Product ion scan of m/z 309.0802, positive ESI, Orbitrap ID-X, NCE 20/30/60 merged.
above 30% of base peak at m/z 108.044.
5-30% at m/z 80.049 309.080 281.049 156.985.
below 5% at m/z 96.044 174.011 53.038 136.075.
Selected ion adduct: [M+H]+. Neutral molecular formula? C15H14ClFN2O2. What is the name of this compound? 2-CHLORO-N-[(2-ETHOXYPYRIDIN-3-YL)METHYL]-5-FLUOROBENZAMIDE. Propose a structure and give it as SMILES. CCOc1ncccc1CNC(=O)c1cc(F)ccc1Cl.
